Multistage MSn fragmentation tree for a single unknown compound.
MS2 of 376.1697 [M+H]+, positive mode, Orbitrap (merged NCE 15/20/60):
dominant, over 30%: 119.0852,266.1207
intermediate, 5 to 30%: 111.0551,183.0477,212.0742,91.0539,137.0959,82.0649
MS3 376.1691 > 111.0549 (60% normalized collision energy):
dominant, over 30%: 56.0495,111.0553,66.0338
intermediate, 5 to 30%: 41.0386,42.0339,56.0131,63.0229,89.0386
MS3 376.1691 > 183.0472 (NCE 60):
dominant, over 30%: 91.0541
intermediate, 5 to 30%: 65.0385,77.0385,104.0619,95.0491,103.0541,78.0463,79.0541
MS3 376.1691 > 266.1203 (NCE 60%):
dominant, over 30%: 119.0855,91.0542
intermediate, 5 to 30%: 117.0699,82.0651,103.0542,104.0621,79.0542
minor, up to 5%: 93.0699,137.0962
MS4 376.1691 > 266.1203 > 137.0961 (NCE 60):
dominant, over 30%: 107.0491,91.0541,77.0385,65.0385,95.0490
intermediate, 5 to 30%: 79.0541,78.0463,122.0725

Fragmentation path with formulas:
C19H26N3O3S+ -(C14H19NO2S)-> C5H7N2O+
C19H26N3O3S+ -(C10H15N3O)-> C9H11O2S+
C19H26N3O3S+ -(C5H6N2O)-> C14H20NO2S+
Question: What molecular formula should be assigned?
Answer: C19H25N3O3S
Question: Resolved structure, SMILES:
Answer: Cc1cnc(OC2CCN(S(=O)(=O)c3c(C)cc(C)cc3C)CC2)nc1
